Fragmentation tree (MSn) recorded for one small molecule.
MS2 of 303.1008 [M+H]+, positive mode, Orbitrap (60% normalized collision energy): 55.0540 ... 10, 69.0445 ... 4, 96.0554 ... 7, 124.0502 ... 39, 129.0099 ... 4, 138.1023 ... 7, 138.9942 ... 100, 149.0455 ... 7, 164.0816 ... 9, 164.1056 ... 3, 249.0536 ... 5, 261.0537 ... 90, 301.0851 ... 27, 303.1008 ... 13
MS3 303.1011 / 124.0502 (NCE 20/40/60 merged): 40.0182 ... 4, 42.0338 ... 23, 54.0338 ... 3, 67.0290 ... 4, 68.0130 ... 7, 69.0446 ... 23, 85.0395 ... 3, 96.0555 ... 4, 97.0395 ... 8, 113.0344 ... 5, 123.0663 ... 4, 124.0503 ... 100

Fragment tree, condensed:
C15H16ClN4O+, minus C10H10ClN gives C5H6N3O+
FORMULA: C15H15ClN4O
SMILES: O=C(Nc1cnc(N2CCCC2)nc1)c1cccc(Cl)c1
NAME: 3-CHLORO-N-[2-(PYRROLIDIN-1-YL)PYRIMIDIN-5-YL]BENZAMIDE
